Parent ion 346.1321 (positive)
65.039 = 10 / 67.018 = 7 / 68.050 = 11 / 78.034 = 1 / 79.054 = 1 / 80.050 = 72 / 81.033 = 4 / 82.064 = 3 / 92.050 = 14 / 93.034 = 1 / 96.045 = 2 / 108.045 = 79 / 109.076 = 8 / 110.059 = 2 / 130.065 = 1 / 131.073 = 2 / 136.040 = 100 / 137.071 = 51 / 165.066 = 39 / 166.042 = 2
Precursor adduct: [M+H]+. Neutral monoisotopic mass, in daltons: 345.1244. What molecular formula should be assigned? C18H20ClN3O2. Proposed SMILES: Cc1nn(C)c(=O)c(C(=O)N2CC(C)(C)c3c(Cl)cccc32)c1C. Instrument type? Bruker timsTOF Pro 2. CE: 60 eV. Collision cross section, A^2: 177.4.
